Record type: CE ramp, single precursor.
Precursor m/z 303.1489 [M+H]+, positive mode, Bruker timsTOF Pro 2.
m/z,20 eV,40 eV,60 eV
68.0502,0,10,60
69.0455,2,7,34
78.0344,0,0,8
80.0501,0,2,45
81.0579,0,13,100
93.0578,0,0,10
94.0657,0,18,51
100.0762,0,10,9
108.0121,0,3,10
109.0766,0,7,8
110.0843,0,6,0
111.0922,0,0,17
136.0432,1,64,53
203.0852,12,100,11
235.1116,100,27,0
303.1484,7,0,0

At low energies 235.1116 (C9H19N2O3S+) dominates the spectrum; 81.0579 (C5H7N+) does so at high energies.
Fragments	235.1116 C9H19N2O3S+; 203.0852 C8H15N2O2S+; 136.0432 C4H10NO2S+; 111.0922 C6H11N2+; 94.0657 C6H8N+; 81.0579 C5H7N+; 80.0501 C5H6N+; 69.0455 C3H5N2+
Formula	C12H22N4O3S
Smiles	COC1CC(c2ncc[nH]2)N(CCNS(=O)(=O)CC)C1
Name	N-{2-[(4R)-2-(1H-imidazol-2-yl)-4-methoxypyrrolidin-1-yl]ethyl}ethane-1-sulfonamide
